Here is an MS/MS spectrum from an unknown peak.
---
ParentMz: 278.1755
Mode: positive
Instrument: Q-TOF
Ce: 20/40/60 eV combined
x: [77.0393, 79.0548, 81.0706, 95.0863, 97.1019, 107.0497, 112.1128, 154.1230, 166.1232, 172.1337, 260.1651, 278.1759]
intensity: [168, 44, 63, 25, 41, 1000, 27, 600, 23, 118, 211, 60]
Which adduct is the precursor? [M+H]+
MolecularFormula: C16H23NO3
Q: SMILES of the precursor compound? N(C)(Cc1ccc(O)cc1)C(=O)CC1CCCCC1O
